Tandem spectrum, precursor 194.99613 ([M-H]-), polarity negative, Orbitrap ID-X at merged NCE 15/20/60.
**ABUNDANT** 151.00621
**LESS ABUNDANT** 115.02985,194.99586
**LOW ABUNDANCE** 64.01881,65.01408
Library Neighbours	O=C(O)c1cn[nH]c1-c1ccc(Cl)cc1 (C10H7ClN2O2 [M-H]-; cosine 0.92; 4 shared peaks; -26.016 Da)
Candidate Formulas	C4H3F3N4S (+1.8 ppm), C7H5N2O3P (-1.9 ppm), C8H5ClN2O2 (-2.8 ppm); 6 CHNOPSFCl formulas within 5 ppm
Formula	C8H5ClN2O2
Fragments	151.00621 C7H4ClN2-; 115.02985 C7H3N2-
Neutral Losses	CO2 (carbon dioxide) to 151.00621
Smiles	O=C(O)c1n[nH]c2ccc(Cl)cc12
